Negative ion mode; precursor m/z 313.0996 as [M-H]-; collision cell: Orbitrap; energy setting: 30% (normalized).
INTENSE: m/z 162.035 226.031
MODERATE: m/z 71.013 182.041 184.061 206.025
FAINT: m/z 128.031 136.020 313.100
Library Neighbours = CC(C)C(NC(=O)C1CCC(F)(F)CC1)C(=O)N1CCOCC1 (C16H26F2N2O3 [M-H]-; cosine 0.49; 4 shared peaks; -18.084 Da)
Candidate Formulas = C13H14N8S (+2.1 ppm), C14H16F2N2O4 (-3.0 ppm), C20H14N2O2 (+4.3 ppm), C12H15F5N2O2 (+4.8 ppm); 28 CHNOPSFCl formulas within 5 ppm
Formula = C14H16F2N2O4
Fragments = 184.061 C8H10NO4-; 128.031 C6H4F2N-; 71.013 C3H3O2-
Groups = carboxylic acid, amide, tertiary amine, benzene ring, morpholine, aryl fluoride
Smiles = O=C(CC(C(=O)O)N1CCOCC1)Nc1ccc(F)cc1F
